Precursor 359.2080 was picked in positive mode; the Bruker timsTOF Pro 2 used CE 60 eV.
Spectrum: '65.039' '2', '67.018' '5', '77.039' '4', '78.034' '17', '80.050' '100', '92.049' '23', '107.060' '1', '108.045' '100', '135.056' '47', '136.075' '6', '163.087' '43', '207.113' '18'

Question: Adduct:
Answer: [M+H]+
Question: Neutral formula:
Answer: C19H26N4O3
Question: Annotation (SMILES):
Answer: CCOc1ncccc1CNC(=O)c1nn(CC)c2c1CC(C)OC2C
